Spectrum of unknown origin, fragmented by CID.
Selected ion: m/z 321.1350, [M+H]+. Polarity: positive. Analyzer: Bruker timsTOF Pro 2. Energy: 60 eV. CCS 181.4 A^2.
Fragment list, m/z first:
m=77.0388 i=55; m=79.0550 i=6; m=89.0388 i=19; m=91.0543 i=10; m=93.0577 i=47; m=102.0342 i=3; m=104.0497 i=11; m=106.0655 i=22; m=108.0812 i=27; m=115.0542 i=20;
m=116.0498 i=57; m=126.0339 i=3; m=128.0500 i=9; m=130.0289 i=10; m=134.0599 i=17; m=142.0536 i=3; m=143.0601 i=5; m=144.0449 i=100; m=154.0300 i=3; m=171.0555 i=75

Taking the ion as [M+H]+, the neutral mass is 321.1350 - 1.0073 = 320.1277 Da.
51 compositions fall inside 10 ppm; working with C18H16N4O2 (+1.2 ppm; RDBE 13).
With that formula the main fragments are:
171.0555 C10H7N2O+, loss of C8H10N2O
144.0449 C9H6NO+, loss of C9H11N3O
116.0498 C8H6N+, loss of C10H11N3O2
108.0812 C7H10N+, loss of C11H7N3O2
106.0655 C7H8N+, loss of C11H9N3O2
93.0577 C6H7N+, loss of C12H10N3O2
77.0388 C6H5+, loss of C12H12N4O2; phenyl
Solution: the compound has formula C18H16N4O2 and SMILES Cc1cc(NC(=O)c2c[nH]nc2-c2ccccc2)ccc1C(N)=O.
